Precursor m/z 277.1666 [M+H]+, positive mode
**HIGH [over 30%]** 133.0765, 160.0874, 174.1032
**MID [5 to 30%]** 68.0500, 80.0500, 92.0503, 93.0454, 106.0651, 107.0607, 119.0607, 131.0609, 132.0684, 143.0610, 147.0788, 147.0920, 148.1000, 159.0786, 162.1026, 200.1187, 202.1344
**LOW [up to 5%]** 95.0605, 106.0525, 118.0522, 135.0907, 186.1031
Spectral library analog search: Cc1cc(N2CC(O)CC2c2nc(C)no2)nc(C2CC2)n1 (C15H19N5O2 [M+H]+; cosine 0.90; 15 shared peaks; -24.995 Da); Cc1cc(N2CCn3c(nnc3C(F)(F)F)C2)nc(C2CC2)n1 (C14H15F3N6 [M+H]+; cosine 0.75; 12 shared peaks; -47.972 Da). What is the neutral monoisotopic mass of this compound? 276.1586. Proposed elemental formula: C14H20N4O2. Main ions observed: 200.1187 C12H14N3+, 174.1032 C10H12N3+, 160.0874 C9H10N3+, 133.0765 C8H9N2+, 107.0607 C6H7N2+. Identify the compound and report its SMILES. COC1CC(C(N)=O)N(c2cc(C)nc(C3CC3)n2)C1. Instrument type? Bruker timsTOF Pro 2. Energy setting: 60 eV. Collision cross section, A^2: 164.9.
